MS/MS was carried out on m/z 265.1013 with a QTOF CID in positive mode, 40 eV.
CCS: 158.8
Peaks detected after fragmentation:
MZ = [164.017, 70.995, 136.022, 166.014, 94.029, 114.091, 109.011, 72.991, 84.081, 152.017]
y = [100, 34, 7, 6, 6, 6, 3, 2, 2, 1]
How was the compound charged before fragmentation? [M+H]+. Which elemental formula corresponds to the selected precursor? C13H17N2O2S+. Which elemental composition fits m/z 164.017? C8H6NOS+. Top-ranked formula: C13H16N2O2S. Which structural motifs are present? alcohol; tertiary amine; piperidine; furan; thiazole. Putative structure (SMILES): OC1CCCN(Cc2csc(-c3ccco3)n2)C1.
